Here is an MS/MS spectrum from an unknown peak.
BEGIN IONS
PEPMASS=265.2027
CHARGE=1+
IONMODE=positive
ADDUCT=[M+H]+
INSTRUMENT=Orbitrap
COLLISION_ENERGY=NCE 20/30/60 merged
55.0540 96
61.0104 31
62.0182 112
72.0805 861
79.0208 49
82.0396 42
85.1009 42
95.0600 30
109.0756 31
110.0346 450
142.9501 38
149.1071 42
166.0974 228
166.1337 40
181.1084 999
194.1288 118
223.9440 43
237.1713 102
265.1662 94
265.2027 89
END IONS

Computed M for [M+H]+: 265.2027 - 1.0073 = 264.1954
Candidate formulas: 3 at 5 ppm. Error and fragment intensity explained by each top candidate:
C14H24N4O +1.6 ppm, 92%
C11H25FN4O2 -2.8 ppm, 33%
C12H29N2O2P -4.7 ppm, 30%
The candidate C14H24N4O wins on explained fragment intensity; error +1.6 ppm, RDBE 5.
Identify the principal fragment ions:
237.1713 C12H21N4O+, loss of ethylene (C2H4)
194.1288 C10H16N3O+, loss of C4H9N
181.1084 C8H13N4O+, loss of C6H12
110.0346 C4H4N3O+, loss of C10H21N
72.0805 C4H10N+, loss of C10H15N3O
The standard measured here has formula C14H24N4O and structure CC(C)CC(C)n1nccc1NC(=O)N1CC(C)C1.
Caveat: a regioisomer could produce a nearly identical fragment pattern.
